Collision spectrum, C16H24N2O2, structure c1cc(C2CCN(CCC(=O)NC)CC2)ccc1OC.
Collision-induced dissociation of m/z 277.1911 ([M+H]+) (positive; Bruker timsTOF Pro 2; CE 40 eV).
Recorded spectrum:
strong (>30%): 133.0654 204.1394
medium (5-30%): 70.0665 121.0655 161.0968
weak (<5%): 91.0551 105.0706 107.0496 118.0422 119.0493 146.0736 147.0800
CCS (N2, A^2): 172.2
